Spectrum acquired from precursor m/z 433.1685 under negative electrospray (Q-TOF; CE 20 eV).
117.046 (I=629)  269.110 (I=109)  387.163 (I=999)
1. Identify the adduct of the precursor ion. [M+HCOO]-
2. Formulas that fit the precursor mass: C23H21FN4O (+0.9 ppm), C19H26F2O6 (+1.4 ppm), C15H25F5N4S (-4.4 ppm), C16H30F2O6S (-7.3 ppm); 101 CHNOPSFCl formulas within 10 ppm
3. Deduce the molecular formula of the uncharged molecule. C23H21FN4O
4. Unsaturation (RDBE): 15
5. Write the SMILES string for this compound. O=C(NCc1ccccc1)NC(Cn1cnc2ccccc21)c1ccc(F)cc1
6. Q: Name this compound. 3-[2-(1H-1,3-benzodiazol-1-yl)-1-(4-fluorophenyl)ethyl]-1-benzylurea
